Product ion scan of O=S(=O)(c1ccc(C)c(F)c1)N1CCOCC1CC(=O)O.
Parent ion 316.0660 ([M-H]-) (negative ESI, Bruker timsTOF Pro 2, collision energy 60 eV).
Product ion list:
Strong (> 30 %) at m/z 109.0463 [C7H6F-].
Medium (5–30 %) at m/z 89.0401 [C7H5-] 124.0563 173.0079 [C7H6FO2S-].
Weak (≤ 5 %) at m/z 78.9740 [HNO2S-] 108.0392 [C7H5F-] 125.0402 188.0188 [C7H7FNO2S-].
Ion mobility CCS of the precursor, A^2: 168.5
